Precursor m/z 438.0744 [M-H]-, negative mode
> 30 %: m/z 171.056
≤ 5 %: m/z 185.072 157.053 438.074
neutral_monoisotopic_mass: 439.0814. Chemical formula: C19H16F3N3O4S. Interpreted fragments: 185.072 C11H9N2O-; 171.056 C10H7N2O-. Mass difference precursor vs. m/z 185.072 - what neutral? C8H6F3NO3S. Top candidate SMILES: O=c1ccc(-c2ccccc2)nn1CCNS(=O)(=O)c1ccc(OC(F)(F)F)cc1. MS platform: Orbitrap ID-X. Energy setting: NCE 30%.
